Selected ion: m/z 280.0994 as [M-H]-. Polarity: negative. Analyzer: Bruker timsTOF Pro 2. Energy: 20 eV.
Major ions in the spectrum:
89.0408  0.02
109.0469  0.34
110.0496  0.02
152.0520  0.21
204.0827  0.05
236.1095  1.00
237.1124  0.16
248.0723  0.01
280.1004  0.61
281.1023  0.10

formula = C14H16FNO4
smiles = COC1(C(=O)O)CCN(C(=O)c2cccc(F)c2C)C1
